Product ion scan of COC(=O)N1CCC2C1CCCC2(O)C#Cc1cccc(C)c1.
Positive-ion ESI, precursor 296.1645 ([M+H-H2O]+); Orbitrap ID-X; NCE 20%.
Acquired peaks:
44.0494 6
88.0391 37
105.0697 37
129.0698 18
143.0855 12
155.0856 10
157.1012 11
179.0858 13
190.0865 6
193.1015 20
195.1171 12
206.1094 8
208.1123 7
209.1329 18
221.1330 100
236.1077 33
236.1437 12
264.1390 22
268.1337 6
296.1657 43
